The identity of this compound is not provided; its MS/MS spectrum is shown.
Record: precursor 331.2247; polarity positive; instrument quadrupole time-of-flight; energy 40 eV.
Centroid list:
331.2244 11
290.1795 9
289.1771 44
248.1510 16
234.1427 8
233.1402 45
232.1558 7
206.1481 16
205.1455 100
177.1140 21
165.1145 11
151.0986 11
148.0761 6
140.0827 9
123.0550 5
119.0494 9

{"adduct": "[M+H]+", "precursor_ion": "C17H27N6O+", "fragments": "289.1771 C14H21N6O+; 205.1455 C11H17N4+; 177.1140 C9H13N4+; 165.1145 C8H13N4+; 151.0986 C7H11N4+", "formula": "C17H26N6O", "name": "N,4-dimethyl-6-[3-(3-methyl-1,2,4-oxadiazol-5-yl)piperidin-1-yl]-N-(propan-2-yl)pyrimidin-2-amine", "smiles": "Cc1cc(N2CCCC(c3nc(C)no3)C2)nc(N(C)C(C)C)n1"}
